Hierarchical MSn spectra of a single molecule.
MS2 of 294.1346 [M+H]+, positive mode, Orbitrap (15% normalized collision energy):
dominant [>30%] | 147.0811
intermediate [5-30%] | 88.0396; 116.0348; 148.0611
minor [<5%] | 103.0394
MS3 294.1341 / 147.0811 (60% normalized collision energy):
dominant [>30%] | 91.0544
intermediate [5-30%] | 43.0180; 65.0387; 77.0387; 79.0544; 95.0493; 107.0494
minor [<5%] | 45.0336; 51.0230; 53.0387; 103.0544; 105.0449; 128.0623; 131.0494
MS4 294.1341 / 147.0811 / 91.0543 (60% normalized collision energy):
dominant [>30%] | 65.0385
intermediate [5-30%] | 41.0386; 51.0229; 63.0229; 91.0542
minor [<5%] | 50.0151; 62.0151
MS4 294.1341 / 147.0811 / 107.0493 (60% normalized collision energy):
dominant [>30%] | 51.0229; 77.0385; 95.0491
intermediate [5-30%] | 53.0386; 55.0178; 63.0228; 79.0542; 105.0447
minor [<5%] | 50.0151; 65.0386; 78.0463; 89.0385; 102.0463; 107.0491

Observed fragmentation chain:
C15H20NO5+, minus C5H9NO4 gives C10H11O+, minus C3H4O gives C7H7+
C15H20NO5+, minus C5H9NO4 gives C10H11O+, minus C3H4 gives C7H7O+
formula: C15H19NO5
smiles: COC(=O)COCC(=O)NC1CC(C)Oc2ccccc21
